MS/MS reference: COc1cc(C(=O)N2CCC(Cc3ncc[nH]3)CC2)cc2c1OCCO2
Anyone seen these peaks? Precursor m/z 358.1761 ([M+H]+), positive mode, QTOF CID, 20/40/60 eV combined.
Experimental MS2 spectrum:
81.0338: 0.02 = C5H5O+
107.0130: 0.10 = C6H3O2+
109.0285: 0.05 = C6H5O2+
137.0236: 0.11 = C7H5O3+
165.0551: 0.19 = C9H9O3+
193.0501: 1.00 = C10H9O4+
358.1767: 0.40 = C19H24N3O4+
